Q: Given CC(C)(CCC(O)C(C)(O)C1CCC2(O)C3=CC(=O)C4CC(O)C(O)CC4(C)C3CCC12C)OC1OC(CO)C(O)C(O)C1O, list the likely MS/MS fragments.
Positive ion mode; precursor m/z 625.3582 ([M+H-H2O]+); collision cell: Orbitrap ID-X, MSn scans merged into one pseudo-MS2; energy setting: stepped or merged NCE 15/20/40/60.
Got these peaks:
69.0698, 11% <C5H9+>
81.0697, 25% <C6H9+>
99.0803, 11% <C6H11O+>
143.1065, 8% <C8H15O2+>
283.1696, 9% <C19H23O2+>
301.1801, 65% <C19H25O3+>
303.1957, 17% <C19H27O3+>
329.2108, 10% <C21H29O3+>
409.2739, 23% <C27H37O3+>
427.2845, 100% <C27H39O4+>
445.2948, 48% <C27H41O5+>
463.3054, 24% <C27H43O6+>
